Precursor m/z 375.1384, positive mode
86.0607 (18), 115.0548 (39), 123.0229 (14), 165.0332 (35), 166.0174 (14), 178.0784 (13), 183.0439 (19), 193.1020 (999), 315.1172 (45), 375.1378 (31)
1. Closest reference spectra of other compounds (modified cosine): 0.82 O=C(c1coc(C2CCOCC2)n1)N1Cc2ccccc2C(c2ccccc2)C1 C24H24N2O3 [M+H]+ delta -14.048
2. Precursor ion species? [M+H]+
3. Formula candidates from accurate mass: C15H29F2O2PS2 (-0.9 ppm), C19H22N2O4S (+2.9 ppm), C10H21F3N8S2 (+7.6 ppm); 114 CHNOPSFCl formulas within 10 ppm
4. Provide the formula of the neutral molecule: C19H22N2O4S
5. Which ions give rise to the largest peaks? 315.1172 C17H19N2O2S+; 193.1020 C15H13+; 115.0548 C9H7+
6. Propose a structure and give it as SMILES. c1ccc2c(c1)CC(c1ccccc1)N(S(=O)(=O)N(C)CCC(=O)O)C2
7. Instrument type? Bruker timsTOF Pro 2
8. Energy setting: 20 eV
9. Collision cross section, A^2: 178.3
